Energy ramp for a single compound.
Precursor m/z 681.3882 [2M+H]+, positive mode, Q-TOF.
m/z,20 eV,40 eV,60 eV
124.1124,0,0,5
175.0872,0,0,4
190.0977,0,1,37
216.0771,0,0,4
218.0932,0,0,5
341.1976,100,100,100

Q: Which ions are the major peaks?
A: 341.1976 C19H25N4O2+, 190.0977 C10H12N3O+
Q: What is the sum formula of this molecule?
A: C19H24N4O2
Q: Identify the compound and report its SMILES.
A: Cc1cc(=O)c(-c2noc(C34CCCCC3NCC4)n2)c2n1CCC2
